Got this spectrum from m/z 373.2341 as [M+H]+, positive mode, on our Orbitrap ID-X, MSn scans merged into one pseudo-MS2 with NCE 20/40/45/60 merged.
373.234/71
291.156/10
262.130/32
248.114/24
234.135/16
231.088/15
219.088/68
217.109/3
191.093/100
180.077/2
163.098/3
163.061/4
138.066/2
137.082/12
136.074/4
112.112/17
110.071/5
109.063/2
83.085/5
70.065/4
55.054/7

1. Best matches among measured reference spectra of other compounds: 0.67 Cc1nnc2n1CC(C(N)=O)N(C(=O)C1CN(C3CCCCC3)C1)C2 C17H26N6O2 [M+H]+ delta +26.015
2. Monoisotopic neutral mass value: 372.2274
3. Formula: C19H28N6O2
4. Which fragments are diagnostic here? 70.065 = pyrrolinium (proline/pyrrolidine immonium)
5. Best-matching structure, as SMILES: O=C(Nc1cnc(N2CCNCC2)nc1)C1CC(=O)N(C2CCCCC2)C1
